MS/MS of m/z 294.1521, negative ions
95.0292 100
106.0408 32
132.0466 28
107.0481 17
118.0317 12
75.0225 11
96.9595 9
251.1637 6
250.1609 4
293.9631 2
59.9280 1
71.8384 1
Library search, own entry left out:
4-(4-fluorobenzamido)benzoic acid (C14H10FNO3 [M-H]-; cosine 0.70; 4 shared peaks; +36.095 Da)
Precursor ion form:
[M-H]-
Determine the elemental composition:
C16H22FNO3
Product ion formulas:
106.0408 C7H6O-; 95.0292 C6H4F-; 75.0225 C6H3-
Propose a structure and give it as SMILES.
C1(CO)(CCC)CCN(C(C(=O)O)c2ccccc2F)C1
Substance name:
2-(2-fluorophenyl)-2-[3-(hydroxymethyl)-3-propylpyrrolidin-1-yl]acetic acid
Instrument:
Bruker timsTOF Pro 2
Which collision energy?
40 eV
Collision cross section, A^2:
179.8
